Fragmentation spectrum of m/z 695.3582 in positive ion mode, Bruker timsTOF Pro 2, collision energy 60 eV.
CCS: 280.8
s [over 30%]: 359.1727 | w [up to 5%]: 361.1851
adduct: [2M+Na]+
formula: C21H24N2O2
fragments: 359.1727 C21H24N2NaO2+
rdbe: 11
